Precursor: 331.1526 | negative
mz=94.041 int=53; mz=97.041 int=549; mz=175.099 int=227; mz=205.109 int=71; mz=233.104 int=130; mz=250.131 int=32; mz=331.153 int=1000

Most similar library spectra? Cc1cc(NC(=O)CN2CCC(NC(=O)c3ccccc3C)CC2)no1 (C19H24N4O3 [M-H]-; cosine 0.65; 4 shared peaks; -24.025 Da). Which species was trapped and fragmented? [M-H]-. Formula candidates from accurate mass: C14H28Cl2F2N2 (+0.3 ppm), C15H20N6O3 (+0.6 ppm), C11H25FN2O8 (+1.2 ppm), C13H17FN10 (-6.9 ppm), C12H24N6O3S (-9.6 ppm); 44 CHNOPSFCl formulas within 10 ppm. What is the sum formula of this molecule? C15H20N6O3. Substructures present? amide, tertiary amine, morpholine. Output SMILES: Cc1cc(NC(=O)CN2CCOC(CNc3cccnn3)C2)no1. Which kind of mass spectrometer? Bruker timsTOF Pro 2. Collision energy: 20 eV. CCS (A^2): 179.6.
